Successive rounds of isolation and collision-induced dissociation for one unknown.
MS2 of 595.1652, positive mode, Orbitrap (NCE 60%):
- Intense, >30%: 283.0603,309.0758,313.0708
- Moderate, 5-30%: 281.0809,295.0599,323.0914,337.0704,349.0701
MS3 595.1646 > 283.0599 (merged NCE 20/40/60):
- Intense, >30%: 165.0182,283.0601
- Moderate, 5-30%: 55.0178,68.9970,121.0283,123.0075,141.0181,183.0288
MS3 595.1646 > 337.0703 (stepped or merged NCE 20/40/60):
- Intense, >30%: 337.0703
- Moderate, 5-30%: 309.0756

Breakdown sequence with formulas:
C27H31O15+ -(C11H20O10)-> C16H11O5+
C27H31O15+ -(C8H18O9)-> C19H13O6+
ADDUCT	[M+H]+
FORMULA	C27H30O15
NP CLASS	Shikimates and Phenylpropanoids > Flavonoids > Flavones
NAME	Saponarin
SMILES	O=c1cc(-c2ccc(O)cc2)oc2cc(OC3OC(CO)C(O)C(O)C3O)c(C3OC(CO)C(O)C(O)C3O)c(O)c12
REPORTED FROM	Plagiomnium cuspidatum, Hordeum vulgare, Bryonia dioica, Bryonia alba
